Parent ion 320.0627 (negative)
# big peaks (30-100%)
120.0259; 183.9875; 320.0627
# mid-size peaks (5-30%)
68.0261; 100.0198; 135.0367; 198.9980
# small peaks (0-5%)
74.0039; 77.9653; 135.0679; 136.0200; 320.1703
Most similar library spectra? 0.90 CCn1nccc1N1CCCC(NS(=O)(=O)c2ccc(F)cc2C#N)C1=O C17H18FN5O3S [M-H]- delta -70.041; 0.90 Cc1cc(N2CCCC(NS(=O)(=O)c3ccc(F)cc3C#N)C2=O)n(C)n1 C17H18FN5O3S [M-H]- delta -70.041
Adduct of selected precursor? [M-H]-
Empirical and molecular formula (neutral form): C13H12FN5O2S
Precursor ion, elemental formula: C13H11FN5O2S-
What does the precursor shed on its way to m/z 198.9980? C6H7N3
Tentative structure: N#Cc1cc(F)ccc1S(=O)(=O)NC1CCCn2ncnc21
Instrument: Bruker timsTOF Pro 2
Energy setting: 20/40/60 eV combined
CCS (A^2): 167.4
